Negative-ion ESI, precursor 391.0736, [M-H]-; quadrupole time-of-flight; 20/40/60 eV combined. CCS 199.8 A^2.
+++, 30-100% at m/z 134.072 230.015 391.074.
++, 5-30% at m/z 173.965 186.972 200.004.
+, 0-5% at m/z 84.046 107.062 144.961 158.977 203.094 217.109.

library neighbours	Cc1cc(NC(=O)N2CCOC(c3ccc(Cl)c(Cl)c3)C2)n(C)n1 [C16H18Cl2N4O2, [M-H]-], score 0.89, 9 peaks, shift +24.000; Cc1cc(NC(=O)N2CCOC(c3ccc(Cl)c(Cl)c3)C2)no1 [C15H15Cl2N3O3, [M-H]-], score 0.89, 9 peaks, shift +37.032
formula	C18H18Cl2N4O2
fragments	230.015 C10H10Cl2NO-, 203.094 C10H11N4O-, 200.004 C9H8Cl2N-, 186.972 C8H5Cl2O-, 134.072 C7H8N3-, 107.062 C6H7N2-
smiles	O=C(Nc1cnc(C2CC2)nc1)N1CCOC(c2ccc(Cl)c(Cl)c2)C1
